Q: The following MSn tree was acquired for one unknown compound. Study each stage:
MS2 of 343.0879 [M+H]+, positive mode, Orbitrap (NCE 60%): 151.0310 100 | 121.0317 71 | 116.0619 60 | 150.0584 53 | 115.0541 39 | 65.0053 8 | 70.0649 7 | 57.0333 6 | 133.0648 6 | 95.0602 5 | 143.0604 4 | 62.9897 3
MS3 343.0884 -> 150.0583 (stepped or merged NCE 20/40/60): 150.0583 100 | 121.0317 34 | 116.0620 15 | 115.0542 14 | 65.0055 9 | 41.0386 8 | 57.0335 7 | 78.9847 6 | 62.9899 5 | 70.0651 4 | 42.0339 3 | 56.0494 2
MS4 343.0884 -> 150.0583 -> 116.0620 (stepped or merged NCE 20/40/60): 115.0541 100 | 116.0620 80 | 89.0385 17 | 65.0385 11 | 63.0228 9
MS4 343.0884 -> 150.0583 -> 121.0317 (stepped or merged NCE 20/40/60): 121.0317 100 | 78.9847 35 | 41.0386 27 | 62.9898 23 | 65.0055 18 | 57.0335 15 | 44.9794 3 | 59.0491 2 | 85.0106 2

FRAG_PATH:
C15H20ClN2O3S+ -(C10H8ClNO)-> C5H12NO2S+ -(CH3N)-> C4H9O2S+
Molecular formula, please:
C15H19ClN2O3S
Propose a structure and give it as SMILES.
O=C(NC1CCc2c(Cl)cccc21)N1CCCS(=O)(=O)CC1
